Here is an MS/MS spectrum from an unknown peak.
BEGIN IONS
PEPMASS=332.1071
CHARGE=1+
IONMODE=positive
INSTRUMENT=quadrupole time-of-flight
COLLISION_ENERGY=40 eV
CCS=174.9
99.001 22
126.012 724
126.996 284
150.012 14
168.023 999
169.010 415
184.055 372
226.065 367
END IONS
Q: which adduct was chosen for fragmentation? [M+H]+
Neutral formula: C16H17N3O3S
Top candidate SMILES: c12ccccc1OCC(C)N(C(=O)c1csc(NC(C)=O)n1)C2
